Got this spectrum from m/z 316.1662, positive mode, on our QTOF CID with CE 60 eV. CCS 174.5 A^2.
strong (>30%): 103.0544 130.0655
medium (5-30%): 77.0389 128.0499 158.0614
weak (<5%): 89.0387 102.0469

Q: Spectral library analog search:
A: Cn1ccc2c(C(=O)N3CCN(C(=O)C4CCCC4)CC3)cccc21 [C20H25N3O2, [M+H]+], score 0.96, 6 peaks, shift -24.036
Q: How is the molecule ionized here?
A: [M+H]+
Q: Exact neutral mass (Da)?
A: 315.1583
Q: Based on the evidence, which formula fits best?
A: C17H21N3O3
Q: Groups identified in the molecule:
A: amide, benzene ring, indole
Q: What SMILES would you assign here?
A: Cn1ccc2c(C(=O)NCC3(C(N)=O)CCOCC3)cccc21
